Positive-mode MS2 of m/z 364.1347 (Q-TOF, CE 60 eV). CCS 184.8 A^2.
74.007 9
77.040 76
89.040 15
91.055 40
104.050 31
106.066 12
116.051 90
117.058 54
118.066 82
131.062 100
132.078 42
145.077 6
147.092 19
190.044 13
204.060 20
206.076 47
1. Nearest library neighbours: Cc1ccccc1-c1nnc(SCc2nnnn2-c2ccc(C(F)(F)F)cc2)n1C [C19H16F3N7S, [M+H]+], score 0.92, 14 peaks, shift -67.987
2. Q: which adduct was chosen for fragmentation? [M+H]+
3. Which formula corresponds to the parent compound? C18H17N7S
4. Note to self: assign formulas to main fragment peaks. 206.076 C10H12N3S+, 204.060 C10H10N3S+, 190.044 C9H8N3S+, 91.055 C7H7+, 89.040 C7H5+, 77.040 C6H5+
5. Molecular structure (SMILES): Cc1ccccc1-c1nnc(SCc2nnnn2-c2ccccc2)n1C
